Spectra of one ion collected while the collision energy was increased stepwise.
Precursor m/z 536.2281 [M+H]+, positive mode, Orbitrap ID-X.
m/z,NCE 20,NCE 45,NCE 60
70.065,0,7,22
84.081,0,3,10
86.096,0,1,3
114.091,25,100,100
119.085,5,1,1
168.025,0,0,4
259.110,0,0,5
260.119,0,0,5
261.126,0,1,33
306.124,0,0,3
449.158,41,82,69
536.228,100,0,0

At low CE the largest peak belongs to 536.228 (C29H29F3N5O2+); by high CE, 114.091 (C6H12NO+) is largest.
Q: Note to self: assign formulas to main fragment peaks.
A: 449.158 C25H20F3N4O+; 114.091 C6H12NO+; 70.065 C4H8N+
Q: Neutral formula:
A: C29H28F3N5O2
Q: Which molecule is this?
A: AMG-47a
Q: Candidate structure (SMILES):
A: Cc1ccc(C(=O)Nc2cccc(C(F)(F)F)c2)cc1-c1ccc2nc(NCCN3CCOCC3)ncc2c1
